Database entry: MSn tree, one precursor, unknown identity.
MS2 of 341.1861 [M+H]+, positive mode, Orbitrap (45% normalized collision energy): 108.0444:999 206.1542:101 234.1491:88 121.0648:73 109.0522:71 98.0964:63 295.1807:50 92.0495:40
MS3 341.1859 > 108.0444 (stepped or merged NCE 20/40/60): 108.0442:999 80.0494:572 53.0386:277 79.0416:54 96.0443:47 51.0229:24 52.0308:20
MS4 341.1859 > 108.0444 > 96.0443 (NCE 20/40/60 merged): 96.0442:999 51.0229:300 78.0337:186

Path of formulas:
C20H25N2O3+ -(C14H19NO2)-> C6H6NO+ -(C)-> C5H6NO+
- Neutral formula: C20H24N2O3
- What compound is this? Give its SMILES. COc1ccc(CC2CCN(C(=O)C(O)c3cccnc3)CC2)cc1
